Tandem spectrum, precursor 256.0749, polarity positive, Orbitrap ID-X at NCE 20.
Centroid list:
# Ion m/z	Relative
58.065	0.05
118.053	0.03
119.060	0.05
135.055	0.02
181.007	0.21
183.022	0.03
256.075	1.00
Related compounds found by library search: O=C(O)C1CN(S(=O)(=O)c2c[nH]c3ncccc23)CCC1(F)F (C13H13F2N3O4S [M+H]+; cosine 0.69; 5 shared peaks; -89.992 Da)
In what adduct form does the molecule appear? [M+H]+
Enter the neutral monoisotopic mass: 255.0678
Candidate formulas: C8H15F2N3S2 (+0.3 ppm), C10H13N3O3S (-0.5 ppm), C9H15ClFNO4 (+1.0 ppm), C10H10F5NO (-2.5 ppm), C10H11ClFN5 (-4.2 ppm); 11 CHNOPSFCl formulas within 5 ppm
What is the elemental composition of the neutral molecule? C10H13N3O3S
Proposed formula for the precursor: C10H14N3O3S+
Main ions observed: 181.007 C7H5N2O2S+; 119.060 C7H7N2+; 58.065 C3H8N+
Product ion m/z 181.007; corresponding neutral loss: C3H9NO
What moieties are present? alcohol, sulfonamide, pyridine
Assigned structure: CC(O)CNS(=O)(=O)c1c[nH]c2ncccc12
